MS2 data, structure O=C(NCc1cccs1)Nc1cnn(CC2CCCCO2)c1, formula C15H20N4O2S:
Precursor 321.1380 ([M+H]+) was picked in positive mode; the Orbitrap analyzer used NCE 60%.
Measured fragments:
#1 mz 43.0176 intensity 27
#2 mz 79.0538 intensity 14
#3 mz 81.0694 intensity 47
#4 mz 97.0102 intensity 100
#5 mz 110.0344 intensity 10
#6 mz 137.0820 intensity 10
#7 mz 152.1054 intensity 29
#8 mz 208.1080 intensity 12
